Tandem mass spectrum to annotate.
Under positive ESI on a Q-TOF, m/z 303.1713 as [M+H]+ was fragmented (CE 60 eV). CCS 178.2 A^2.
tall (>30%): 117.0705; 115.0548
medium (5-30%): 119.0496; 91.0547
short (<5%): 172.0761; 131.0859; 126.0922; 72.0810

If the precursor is [M+H]+, then M = 303.1713 - 1.0073 = 302.1640 Da.
22 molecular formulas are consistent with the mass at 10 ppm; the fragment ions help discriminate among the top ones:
C17H22N2O3 +3.2 ppm, 100%
C15H19FN6 -5.0 ppm, 89%
C11H23N6O2P +6.7 ppm, 81%
C10H19FN8O2 +8.4 ppm, 81%
Anyone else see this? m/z 126.0922 fits C7H12NO+ from C17H22N2O3 but nothing from C15H19FN6.
Preferred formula C17H22N2O3 -- +3.2 ppm, RDBE 8, strongest fragment support.
Subformula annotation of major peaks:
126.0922 C7H12NO+, loss of C10H11NO2
91.0547 C7H7+, loss of C10H16N2O3
72.0810 C4H10N+, loss of C13H13NO3
Answer: C17H22N2O3, Cc1ccc(-c2cnc(CCC(=O)N(C)C(C)CO)o2)cc1
